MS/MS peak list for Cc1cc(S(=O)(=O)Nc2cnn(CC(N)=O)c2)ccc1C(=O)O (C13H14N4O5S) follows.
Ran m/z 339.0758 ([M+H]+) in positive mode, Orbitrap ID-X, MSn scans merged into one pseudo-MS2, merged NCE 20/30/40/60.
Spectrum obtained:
mz:58.029 int:28 <C2H4NO+>
mz:58.995 int:42
mz:67.029 int:20 <C3H3N2+>
mz:79.054 int:22 <C6H7+>
mz:85.039 int:19
mz:94.040 int:66 <C4H4N3+>
mz:98.006 int:22
mz:111.066 int:73 <C4H7N4+>
mz:112.021 int:48
mz:135.044 int:27 <C8H7O2+>
mz:139.061 int:44 <C5H7N4O+>
mz:140.016 int:91 <C6H6NOS+>
mz:183.011 int:31 <C8H7O3S+>
mz:257.103 int:30
mz:294.054 int:60 <C12H12N3O4S+>
mz:339.075 int:100 <C13H15N4O5S+>
